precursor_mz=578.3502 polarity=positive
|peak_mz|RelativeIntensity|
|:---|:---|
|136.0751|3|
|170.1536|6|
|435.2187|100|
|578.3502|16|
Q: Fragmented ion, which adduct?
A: [M+H]+
Q: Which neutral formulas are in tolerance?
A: C33H44FN5O3 (+0.2 ppm), C22H53Cl2N9O2S (+1.6 ppm), C28H53ClF4NO2P (-1.6 ppm), C36H43N5O2 (+2.2 ppm), C33H47N5O2S (-3.7 ppm); 102 CHNOPSFCl formulas within 5 ppm
Q: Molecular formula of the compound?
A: C33H44FN5O3
Q: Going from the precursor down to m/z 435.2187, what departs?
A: C8H17NO
Q: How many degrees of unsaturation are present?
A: 14
Q: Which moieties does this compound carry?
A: amide, alcohol, tertiary amine, benzene ring, piperidine, imidazole, aryl fluoride
Q: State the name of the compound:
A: Belizatinib
Q: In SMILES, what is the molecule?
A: CC(C)NC(=O)C1CCC(n2c(NC(=O)c3ccc(F)cc3)nc3ccc(CN4CCC(C(C)(C)O)CC4)cc32)CC1
Q: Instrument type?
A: Orbitrap ID-X
Q: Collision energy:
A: NCE 20%
